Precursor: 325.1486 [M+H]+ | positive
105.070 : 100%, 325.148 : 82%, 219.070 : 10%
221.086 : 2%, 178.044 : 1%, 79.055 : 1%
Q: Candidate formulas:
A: C18H20N4S (+1.4 ppm), C17H25ClN2S (-4.2 ppm), C15H26F2OS2 (+6.2 ppm), C11H25N4O3PS (+8.7 ppm); 44 CHNOPSFCl formulas within 10 ppm
Q: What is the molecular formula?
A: C18H20N4S
Q: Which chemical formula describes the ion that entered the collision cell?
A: C18H21N4S+
Q: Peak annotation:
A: 219.070 C10H11N4S+, 105.070 C8H9+
Q: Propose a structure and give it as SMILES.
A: Cc1ccccc1CN1CCN(c2nc3cccnc3s2)CC1
Q: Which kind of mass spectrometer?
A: Bruker timsTOF Pro 2
Q: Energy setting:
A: 20 eV
Q: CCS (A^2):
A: 181.8
